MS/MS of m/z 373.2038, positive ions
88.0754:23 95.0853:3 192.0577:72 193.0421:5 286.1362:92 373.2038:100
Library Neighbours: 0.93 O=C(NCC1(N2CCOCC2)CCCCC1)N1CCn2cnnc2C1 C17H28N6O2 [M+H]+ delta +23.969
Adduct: [M+H]+
Formula: C17H26F2N4O3
Smiles: Cn1nc(C(=O)NCC2(N3CCOCC3)CCCCC2)cc1OC(F)F
Instrument: Orbitrap ID-X
Collision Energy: NCE 20%
